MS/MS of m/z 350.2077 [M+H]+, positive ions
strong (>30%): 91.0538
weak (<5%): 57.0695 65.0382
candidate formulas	C18H33ClFNS (-0.6 ppm), C18H27N3O4 (+0.8 ppm), C19H23N7 (-3.1 ppm), C16H32NO5P (-4.0 ppm), C13H27F4N3O3 (+4.5 ppm); 15 CHNOPSFCl formulas within 5 ppm
formula	C18H27N3O4
fragments	91.0538 C7H7+
diagnostic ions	91.0538 = benzyl/tropylium, 57.0695 = butyl cation
smiles	C(=O)(OC(C)(C)C)N1CCC(NC(=O)OCc2ccccc2)C(N)C1
instrument	Orbitrap ID-X
collision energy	NCE 60%
